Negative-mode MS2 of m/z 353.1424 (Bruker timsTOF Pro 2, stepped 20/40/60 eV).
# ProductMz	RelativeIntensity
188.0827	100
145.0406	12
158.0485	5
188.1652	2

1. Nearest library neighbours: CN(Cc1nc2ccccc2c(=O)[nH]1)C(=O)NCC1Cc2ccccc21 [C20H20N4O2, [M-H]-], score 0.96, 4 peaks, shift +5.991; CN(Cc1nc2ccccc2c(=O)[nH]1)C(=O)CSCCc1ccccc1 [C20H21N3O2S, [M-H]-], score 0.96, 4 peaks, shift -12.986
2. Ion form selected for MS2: [M-H]-
3. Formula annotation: C19H19FN4O2
4. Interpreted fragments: 188.0827 C10H10N3O-, 158.0485 C9H6N2O-, 145.0406 C8H5N2O-
5. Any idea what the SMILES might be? CN(Cc1nc2ccccc2c(=O)[nH]1)C(=O)NCCc1ccccc1F
